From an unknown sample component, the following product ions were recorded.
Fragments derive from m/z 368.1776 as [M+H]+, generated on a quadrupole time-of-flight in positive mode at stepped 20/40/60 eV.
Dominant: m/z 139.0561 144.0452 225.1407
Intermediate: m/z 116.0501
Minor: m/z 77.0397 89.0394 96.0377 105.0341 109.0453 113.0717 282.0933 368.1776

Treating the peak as [M+H]+ leaves a neutral of 368.1776 - 1.0073 = 367.1703 Da.
The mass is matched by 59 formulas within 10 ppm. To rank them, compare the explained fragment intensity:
C18H23F2N3O3 -1.2 ppm, 100%
C12H24F2N7O2P +1.7 ppm, 100%
C21H22FN3O2 +2.0 ppm, 100%
C11H20F3N9O2 +3.0 ppm, 100%
C14H19F2N9O +6.2 ppm, 100%
C21H22FN3O2 and C18H23F2N3O3 tie on the fragments. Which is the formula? C21H22FN3O2 (+2.0 ppm, RDBE 12).
Interpretation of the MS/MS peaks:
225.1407 C12H18FN2O+, loss of C9H5NO
139.0561 C8H8FO+, loss of C13H15N3O
113.0717 C5H9N2O+, loss of C16H14FNO
Give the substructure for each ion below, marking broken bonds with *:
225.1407 *N1CCN(Cc2ccc(OC)c(F)c2)CC1
139.0561 *Cc1ccc(OC)c(F)c1
113.0717 *C(=O)N1CCN(*)CC1
The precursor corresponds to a C21H22FN3O2 species with structure COc1ccc(CN2CCN(C(=O)c3c[nH]c4ccccc34)CC2)cc1F.
